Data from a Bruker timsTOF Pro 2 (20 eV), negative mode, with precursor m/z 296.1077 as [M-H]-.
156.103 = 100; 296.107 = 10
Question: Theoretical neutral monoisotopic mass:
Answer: 297.1147
Question: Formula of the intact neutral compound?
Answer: C13H19N3O3S
Question: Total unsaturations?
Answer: 6
Question: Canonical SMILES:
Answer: O=C(O)CCC1CCCN(C(=O)NCc2cscn2)C1
